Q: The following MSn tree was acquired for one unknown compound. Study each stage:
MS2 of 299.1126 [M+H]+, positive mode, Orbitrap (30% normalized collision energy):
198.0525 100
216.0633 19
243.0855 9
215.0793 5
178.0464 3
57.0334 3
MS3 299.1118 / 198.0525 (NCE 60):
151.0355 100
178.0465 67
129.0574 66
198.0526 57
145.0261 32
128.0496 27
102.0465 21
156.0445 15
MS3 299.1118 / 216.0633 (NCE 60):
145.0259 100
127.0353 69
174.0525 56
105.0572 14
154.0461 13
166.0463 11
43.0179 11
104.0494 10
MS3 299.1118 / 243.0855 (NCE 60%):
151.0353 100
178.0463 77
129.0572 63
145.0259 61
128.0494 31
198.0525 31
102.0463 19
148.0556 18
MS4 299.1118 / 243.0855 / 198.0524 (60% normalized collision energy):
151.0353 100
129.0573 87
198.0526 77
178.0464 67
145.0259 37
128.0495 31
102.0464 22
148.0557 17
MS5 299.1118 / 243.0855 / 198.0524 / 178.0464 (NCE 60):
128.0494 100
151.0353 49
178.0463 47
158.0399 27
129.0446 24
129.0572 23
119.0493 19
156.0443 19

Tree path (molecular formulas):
C13H14F3N4O+, minus C3H4O gives C10H10F3N4+, minus H3N3 gives C10H7F3N+, minus FH gives C10H6F2N+
So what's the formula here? C13H13F3N4O
Structure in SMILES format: FC(F)(F)c1cccc(-n2cc(CNC(=O)CC)nn2)c1
